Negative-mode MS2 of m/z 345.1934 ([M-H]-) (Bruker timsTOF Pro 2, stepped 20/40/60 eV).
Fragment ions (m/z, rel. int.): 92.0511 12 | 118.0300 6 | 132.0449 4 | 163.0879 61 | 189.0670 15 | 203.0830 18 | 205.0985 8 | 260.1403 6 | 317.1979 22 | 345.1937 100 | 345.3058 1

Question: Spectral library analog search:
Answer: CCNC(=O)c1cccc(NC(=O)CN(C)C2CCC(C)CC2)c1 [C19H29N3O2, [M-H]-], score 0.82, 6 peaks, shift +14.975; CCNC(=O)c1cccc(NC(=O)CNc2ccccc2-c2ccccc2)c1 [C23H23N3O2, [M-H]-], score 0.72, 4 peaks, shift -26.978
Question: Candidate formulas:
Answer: C18H26N4O3 (+0.5 ppm), C15H27FN4O4 (-2.8 ppm), C12H27N8O2P (+3.5 ppm); 28 CHNOPSFCl formulas within 10 ppm
Question: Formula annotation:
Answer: C18H26N4O3
Question: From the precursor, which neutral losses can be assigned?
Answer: CO (carbon monoxide) to 317.1979
Question: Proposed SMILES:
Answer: CCNC(=O)c1cccc(NC(=O)CN2CCCNC(=O)C2CC)c1
